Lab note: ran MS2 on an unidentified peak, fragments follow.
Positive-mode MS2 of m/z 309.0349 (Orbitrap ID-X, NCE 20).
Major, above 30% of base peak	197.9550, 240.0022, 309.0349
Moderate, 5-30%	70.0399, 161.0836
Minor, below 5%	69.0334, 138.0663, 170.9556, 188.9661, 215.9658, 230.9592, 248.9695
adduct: [M+H]+
precursor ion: C12H14BrN4O+
fragments: 240.0022 C10H11BrNO+, 197.9550 C7H5BrNO+, 161.0836 C10H11NO+, 70.0399 C2H4N3+
formula: C12H13BrN4O
smiles: CC(CC(=O)Nc1ccc(Br)cc1)n1cncn1
name: N-(4-bromophenyl)-3-(1H-1,2,4-triazol-1-yl)butanamide
